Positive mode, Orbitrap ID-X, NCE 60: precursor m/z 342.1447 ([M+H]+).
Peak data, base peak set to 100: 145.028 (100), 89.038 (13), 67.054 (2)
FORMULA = C18H19N3O4
SMILES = CN1C(=O)CN(C2CCN(C(=O)c3cc4ccccc4o3)CC2)C1=O
